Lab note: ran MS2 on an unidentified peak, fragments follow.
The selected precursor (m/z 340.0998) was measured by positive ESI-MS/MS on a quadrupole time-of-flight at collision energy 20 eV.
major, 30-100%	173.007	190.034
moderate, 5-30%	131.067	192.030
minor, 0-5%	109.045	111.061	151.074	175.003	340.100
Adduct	[M+H]+
Formula	C14H17F4NO2S
Smiles	Fc1ccc(C)cc1S(=O)(=O)NC1CCCCC1C(F)(F)F
